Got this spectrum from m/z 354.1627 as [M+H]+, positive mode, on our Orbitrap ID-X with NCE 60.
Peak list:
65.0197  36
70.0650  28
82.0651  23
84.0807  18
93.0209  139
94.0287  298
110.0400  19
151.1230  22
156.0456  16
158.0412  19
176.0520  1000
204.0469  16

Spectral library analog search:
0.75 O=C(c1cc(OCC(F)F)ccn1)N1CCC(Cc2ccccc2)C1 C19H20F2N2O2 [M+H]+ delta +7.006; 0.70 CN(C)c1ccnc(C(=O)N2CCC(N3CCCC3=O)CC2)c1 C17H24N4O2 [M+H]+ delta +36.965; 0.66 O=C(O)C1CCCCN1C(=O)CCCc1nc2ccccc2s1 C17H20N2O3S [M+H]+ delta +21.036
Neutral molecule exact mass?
353.1551
Which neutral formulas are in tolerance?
C17H21F2N3O3 (+0.9 ppm), C20H20FN3O2 (+4.2 ppm), C12H21F6N3O2 (+4.6 ppm); 28 CHNOPSFCl formulas within 5 ppm
Formula:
C17H21F2N3O3
RDB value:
8
Inferred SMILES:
O=C(c1cccc(OCC(F)F)n1)N1CCCC(C(=O)NC2CC2)C1
